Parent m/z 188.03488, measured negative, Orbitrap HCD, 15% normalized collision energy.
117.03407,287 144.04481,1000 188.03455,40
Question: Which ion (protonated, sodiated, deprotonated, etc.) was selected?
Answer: [M-H]-
Question: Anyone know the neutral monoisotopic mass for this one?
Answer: 189.0426
Question: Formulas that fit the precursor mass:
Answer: C8H9F2NS (-1.2 ppm), C10H7NO3 (-2.3 ppm), C5H7F4NO2 (+4.6 ppm); 4 CHNOPSFCl formulas within 5 ppm
Question: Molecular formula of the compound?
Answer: C10H7NO3
Question: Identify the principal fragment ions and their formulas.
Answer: 144.04481 C9H6NO-
Question: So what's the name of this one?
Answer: 4-Phenyloxazole-5-carboxylic acid
Question: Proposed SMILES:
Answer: O=C(O)c1ocnc1-c1ccccc1
